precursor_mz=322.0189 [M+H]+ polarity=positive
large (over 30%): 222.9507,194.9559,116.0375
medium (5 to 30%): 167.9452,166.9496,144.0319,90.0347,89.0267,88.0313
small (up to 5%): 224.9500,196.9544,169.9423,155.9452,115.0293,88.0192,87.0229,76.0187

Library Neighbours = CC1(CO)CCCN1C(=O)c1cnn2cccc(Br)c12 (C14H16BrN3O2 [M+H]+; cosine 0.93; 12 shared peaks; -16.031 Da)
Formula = C13H12BrN3O2
Smiles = O=C(NC1C2COCC21)c1cnn2cccc(Br)c12
Instrument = Bruker timsTOF Pro 2
Collision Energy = 60 eV
Ccs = 230.8
